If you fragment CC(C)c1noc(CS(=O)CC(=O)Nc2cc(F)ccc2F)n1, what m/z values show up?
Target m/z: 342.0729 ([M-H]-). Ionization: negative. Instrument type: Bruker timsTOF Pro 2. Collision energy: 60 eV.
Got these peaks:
128.032:1000 C6H4F2N-|108.025:198 C6H3FN-|88.019:78 C6H2N-
